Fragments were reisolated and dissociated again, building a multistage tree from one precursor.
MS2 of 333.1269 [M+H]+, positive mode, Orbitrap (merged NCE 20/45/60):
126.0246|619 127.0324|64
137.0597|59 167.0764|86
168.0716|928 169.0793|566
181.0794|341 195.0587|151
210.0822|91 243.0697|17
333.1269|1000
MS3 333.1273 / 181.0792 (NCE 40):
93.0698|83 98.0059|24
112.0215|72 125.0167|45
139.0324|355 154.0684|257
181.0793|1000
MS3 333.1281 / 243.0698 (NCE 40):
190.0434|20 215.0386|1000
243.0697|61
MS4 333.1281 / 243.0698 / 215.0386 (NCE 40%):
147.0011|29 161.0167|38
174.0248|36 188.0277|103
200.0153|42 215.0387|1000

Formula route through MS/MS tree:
C17H21N2O3S+, minus C8H8O3 gives C9H13N2S+
formula: C17H20N2O3S
smiles: COc1ccc(OCC(=O)Nc2nc3c(s2)CC(C)CC3)cc1
